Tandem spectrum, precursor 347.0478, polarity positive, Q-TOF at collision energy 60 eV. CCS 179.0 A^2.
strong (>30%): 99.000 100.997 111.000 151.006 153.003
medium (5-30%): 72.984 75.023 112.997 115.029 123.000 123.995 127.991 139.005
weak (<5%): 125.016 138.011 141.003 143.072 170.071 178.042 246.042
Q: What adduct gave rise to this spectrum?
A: [M+H]+
Q: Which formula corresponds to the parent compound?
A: C14H11ClN6OS
Q: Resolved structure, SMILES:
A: c1(C(=O)Nc2nncs2)nc(C2CC2)n(-c2ccccc2Cl)n1
Q: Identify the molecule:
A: 1-(2-chlorophenyl)-5-cyclopropyl-N-(1,3,4-thiadiazol-2-yl)-1H-1,2,4-triazole-3-carboxamide
